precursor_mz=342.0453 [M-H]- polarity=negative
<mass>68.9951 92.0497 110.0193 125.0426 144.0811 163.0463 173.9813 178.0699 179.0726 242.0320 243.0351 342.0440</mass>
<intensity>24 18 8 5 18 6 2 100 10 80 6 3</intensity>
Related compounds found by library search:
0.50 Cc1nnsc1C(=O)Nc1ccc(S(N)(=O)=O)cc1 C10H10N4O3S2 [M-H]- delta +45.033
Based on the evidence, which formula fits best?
C12H16F3NO3S2
Candidate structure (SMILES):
Cc1cc(S(=O)(=O)NC2(C(F)(F)F)CCOCC2)c(C)s1
Instrument:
Bruker timsTOF Pro 2
Which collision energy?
40 eV
Collision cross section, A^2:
175.7
